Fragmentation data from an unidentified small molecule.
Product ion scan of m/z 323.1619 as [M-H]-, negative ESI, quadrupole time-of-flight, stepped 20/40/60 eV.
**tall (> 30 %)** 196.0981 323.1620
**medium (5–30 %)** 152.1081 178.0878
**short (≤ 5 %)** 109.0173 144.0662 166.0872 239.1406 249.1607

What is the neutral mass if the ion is [M-H]-? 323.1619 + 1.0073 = 324.1692 Da.
Candidates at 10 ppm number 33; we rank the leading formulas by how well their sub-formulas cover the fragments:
C9H24N8O3S -0.1 ppm, 100%
C16H24N2O5 +2.0 ppm, 100%
C14H21FN6O2 -5.6 ppm, 100%
C9H21FN8O4 +6.8 ppm, 100%
Fragment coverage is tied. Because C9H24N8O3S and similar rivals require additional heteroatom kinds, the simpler C16H24N2O5 is chosen (+2.0 ppm; RDBE 6).
Given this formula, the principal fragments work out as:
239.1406 C12H19N2O3-, loss of C4H4O2
196.0981 C10H14NO3-, loss of C6H9NO2
178.0878 C10H12NO2-, loss of C6H11NO3
152.1081 C9H14NO-, loss of C7H9NO4
Top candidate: 2-[4-(1-cyclopentyl-5-oxopyrrolidine-3-carbonyl)morpholin-2-yl]acetic acid, C16H24N2O5, SMILES O=C(O)CC1CN(C(=O)C2CC(=O)N(C3CCCC3)C2)CCO1
